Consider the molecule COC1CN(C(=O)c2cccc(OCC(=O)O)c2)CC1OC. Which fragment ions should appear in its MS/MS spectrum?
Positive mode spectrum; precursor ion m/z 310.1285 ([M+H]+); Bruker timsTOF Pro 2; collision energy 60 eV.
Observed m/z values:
Mass = 75.0231 77.0389 81.0336 92.0258 93.0333 105.0333 109.0288 121.0288
Relative intensity = 0.38 0.90 0.61 1.00 0.34 0.41 0.86 0.40
assignment = [C6H3+] [C6H5+] [C5H5O+] [C6H4O+] [C6H5O+] [C7H5O+] [C6H5O2+] [C7H5O2+]
